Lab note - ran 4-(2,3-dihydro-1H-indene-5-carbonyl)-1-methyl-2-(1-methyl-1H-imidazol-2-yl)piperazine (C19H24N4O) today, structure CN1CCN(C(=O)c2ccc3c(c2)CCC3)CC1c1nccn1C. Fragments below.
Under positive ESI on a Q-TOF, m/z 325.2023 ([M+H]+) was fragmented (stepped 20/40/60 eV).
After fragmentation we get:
77.039; 2 C6H5+ / 83.061; 25 C4H7N2+ / 91.055; 5 C7H7+
105.070; 17 C8H9+ / 115.055; 12 C9H7+ / 117.070; 23 C9H9+
145.065; 100 C10H9O+ / 243.150; 39 C15H19N2O+ / 325.203; 30 C19H25N4O+
